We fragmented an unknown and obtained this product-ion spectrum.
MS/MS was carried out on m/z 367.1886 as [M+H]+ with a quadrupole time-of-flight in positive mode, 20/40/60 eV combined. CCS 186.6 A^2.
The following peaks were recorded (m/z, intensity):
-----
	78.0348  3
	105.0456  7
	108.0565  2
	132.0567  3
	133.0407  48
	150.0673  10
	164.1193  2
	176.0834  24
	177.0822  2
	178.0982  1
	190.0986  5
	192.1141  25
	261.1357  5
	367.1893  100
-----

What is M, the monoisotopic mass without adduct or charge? 366.1804. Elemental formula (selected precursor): C19H23N6O2+. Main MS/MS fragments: 192.1141 C10H14N3O+; 176.0834 C9H10N3O+; 150.0673 C7H8N3O+; 133.0407 C7H5N2O+; 105.0456 C6H5N2+. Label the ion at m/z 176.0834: C9H10N3O+. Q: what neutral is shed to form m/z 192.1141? C9H9N3O. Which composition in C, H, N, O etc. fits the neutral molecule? C19H22N6O2. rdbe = 12. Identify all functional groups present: amide, aniline nitrogen, nitrile, morpholine, pyrrolidine, pyrimidine. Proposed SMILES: Cn1cc(C#N)cc1C(=O)N1CCOC(c2ccnc(N3CCCC3)n2)C1. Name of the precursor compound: 1-methyl-5-{2-[2-(pyrrolidin-1-yl)pyrimidin-4-yl]morpholine-4-carbonyl}-1H-pyrrole-3-carbonitrile.
